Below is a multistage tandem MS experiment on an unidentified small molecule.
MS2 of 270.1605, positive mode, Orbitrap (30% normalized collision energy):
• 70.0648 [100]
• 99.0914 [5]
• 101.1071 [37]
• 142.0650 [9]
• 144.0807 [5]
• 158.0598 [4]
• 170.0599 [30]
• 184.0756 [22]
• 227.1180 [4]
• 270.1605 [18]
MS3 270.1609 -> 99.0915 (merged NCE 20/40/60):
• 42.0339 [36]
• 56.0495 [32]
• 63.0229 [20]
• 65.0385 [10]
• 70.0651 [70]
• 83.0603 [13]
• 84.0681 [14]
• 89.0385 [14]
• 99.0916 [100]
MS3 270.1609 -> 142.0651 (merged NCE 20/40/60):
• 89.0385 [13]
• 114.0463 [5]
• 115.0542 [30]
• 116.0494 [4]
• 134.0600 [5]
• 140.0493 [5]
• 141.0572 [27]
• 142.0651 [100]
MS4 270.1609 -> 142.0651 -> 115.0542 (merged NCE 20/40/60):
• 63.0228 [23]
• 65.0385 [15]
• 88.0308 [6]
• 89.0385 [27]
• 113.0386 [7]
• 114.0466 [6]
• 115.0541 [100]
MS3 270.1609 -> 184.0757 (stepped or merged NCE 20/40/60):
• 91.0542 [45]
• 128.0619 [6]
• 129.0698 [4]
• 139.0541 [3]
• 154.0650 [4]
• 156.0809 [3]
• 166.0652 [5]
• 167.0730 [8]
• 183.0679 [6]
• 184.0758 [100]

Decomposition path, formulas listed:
C16H20N3O+ -(C4H10N2)-> C12H10NO+
Q: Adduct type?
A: [M+H]+
Q: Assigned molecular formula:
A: C16H19N3O
Q: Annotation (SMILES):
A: c1ccc2c(c1)CCC2Cc1nc(C2CCCN2)no1
